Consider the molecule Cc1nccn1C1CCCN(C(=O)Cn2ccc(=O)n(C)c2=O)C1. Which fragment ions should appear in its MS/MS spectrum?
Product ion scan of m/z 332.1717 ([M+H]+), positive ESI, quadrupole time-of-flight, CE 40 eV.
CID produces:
> 82.0297; 0.46
> 83.0616; 0.04
> 84.0819; 0.33
> 139.0509; 1.00
> 167.0457; 0.26
> 250.1187; 0.02
Collision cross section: 175.3
